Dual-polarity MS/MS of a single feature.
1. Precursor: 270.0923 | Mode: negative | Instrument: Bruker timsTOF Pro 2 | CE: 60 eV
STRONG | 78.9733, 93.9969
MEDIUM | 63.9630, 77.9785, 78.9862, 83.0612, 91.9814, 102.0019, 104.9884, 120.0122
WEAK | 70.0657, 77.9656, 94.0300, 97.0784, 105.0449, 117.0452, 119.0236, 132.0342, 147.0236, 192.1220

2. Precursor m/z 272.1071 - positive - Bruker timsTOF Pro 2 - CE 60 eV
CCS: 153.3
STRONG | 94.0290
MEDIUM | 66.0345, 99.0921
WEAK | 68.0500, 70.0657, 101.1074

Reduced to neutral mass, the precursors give 271.0996 from 270.0923 as [M-H]-, 271.0998 from 272.1071 as [M+H]+.
formula	C11H17N3O3S
fragments	from the [M-H]- precursor, 93.9969 CH4NO2S-, 83.0612 C4H7N2-, 78.9862 CH3O2S-, 78.9733 HNO2S-, 63.9630 O2S-
smiles	CS(=O)(=O)N1CCCN(C(=O)c2cc[nH]c2)CC1
